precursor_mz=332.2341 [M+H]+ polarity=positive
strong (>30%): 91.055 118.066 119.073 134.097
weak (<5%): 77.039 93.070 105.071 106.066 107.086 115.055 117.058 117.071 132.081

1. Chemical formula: C19H29N3O2
2. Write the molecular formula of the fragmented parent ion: C19H30N3O2+
3. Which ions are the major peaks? 134.097 C9H12N+, 119.073 C8H9N+, 118.066 C8H8N+, 91.055 C7H7+
4. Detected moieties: amide, methoxy, tertiary amine, aniline nitrogen, benzene ring, pyrrolidine
5. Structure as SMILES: COC1CC(C(=O)N2CCCC2)N(Cc2ccccc2N(C)C)C1
6. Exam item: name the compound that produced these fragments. 2-{[(2S,4S)-4-methoxy-2-(pyrrolidine-1-carbonyl)pyrrolidin-1-yl]methyl}-N,N-dimethylaniline
7. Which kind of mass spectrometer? Bruker timsTOF Pro 2
8. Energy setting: 60 eV
9. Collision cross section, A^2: 176.9
